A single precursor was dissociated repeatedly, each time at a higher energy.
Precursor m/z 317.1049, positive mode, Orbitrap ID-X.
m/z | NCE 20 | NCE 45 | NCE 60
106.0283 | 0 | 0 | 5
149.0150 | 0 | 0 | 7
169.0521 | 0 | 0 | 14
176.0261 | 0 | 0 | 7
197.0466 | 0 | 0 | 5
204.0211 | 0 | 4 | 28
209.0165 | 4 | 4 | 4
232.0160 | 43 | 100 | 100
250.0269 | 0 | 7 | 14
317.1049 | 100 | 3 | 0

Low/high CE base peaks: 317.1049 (C17H18ClN2O2+) / 232.0160 (C12H7ClNO2+).
Ion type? [M+H]+. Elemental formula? C17H17ClN2O2. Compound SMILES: Cc1ccc(NCN2C(=O)C3C4C=CC(C4)C3C2=O)cc1Cl.
